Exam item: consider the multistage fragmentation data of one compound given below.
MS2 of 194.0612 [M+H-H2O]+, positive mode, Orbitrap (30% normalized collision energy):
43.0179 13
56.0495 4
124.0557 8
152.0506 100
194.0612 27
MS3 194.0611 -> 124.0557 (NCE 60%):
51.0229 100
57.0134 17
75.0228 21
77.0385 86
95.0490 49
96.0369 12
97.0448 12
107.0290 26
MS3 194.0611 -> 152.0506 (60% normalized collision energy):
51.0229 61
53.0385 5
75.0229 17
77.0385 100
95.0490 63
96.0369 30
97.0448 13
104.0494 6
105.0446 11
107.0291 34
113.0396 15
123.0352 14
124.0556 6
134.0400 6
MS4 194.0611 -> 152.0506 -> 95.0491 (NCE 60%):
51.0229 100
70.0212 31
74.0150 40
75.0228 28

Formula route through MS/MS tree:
C10H9FNO2+ -(C3H2O2)-> C7H7FN+
C10H9FNO2+ -(C2H2O)-> C8H7FNO+ -(C2FN)-> C6H7O+
{"formula": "C10H10FNO3", "smiles": "CC(=O)N(C)c1c(F)cccc1C(=O)O"}
